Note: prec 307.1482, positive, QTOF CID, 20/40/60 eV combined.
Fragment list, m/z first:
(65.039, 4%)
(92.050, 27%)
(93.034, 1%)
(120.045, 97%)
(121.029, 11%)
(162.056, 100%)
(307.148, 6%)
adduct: [M+H]+
formula: C16H22N2O2S
groups: amide, thioether, benzene ring
smiles: CSC1CCCCC1NC(=O)c1ccc(NC(C)=O)cc1
